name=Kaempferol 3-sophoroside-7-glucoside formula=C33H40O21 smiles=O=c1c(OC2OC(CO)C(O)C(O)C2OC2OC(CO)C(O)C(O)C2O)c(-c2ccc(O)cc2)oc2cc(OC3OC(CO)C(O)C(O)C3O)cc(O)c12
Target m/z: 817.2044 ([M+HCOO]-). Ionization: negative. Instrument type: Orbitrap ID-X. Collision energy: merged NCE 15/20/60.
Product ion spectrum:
strong (>30%): 255.029 283.024 284.031
medium (5-30%): 227.034 285.040 609.146
weak (<5%): 151.003 256.037 257.045 771.198
